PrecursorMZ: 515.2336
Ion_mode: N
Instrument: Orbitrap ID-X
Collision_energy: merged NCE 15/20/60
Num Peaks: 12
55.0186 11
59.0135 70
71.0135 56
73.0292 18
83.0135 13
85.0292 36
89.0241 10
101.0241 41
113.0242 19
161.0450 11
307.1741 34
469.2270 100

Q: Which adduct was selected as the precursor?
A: [M+HCOO]-
Q: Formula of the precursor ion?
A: C21H39O14-
Q: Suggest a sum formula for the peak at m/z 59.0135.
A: C2H3O2-
Q: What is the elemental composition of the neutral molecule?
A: C20H38O12
Q: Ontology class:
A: Fatty acyl glycosides
Q: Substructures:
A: alcohol; glycoside
Q: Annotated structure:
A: CC(C)CCC(O)CCOC1OC(CO)C(O)C(O)C1OC1OC(CO)C(O)C(O)C1O
